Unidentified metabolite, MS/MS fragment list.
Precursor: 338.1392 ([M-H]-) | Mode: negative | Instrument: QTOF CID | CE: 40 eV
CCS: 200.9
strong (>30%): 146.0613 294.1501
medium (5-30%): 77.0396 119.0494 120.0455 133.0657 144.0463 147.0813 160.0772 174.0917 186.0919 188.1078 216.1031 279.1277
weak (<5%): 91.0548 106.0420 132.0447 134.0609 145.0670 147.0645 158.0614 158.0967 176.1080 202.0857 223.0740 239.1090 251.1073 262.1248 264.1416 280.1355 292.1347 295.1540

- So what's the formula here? C20H21NO4
- Output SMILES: COc1cccc(C2CCN(C(=O)c3ccc(C(=O)O)cc3)CC2)c1
